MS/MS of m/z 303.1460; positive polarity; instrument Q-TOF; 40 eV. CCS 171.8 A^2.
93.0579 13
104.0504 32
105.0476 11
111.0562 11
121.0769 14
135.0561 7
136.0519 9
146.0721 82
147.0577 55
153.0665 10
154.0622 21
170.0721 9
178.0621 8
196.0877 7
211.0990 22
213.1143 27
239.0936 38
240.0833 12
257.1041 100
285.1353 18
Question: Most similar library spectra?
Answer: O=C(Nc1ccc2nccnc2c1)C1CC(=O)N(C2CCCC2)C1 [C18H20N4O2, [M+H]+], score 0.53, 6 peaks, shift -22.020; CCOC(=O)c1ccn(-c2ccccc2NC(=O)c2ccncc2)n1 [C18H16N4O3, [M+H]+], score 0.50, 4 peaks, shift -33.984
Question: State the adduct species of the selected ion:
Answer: [M+H]+
Question: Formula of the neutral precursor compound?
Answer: C15H18N4O3
Question: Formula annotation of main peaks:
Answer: 257.1041 C13H13N4O2+; 239.0936 C13H11N4O+; 213.1143 C12H13N4+; 211.0990 C12H11N4+; 154.0622 C6H8N3O2+; 147.0577 C8H7N2O+; 146.0721 C8H8N3+; 104.0504 C7H6N+
Question: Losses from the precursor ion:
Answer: C2H6O (ethanol) to 257.1041
Question: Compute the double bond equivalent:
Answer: 9
Question: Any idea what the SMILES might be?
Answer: C(CO)(Nc1ncc(C(=O)OCC)c(C)n1)c1ccccn1
Question: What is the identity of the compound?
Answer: ethyl 2-{[2-hydroxy-1-(pyridin-2-yl)ethyl]amino}-4-methylpyrimidine-5-carboxylate
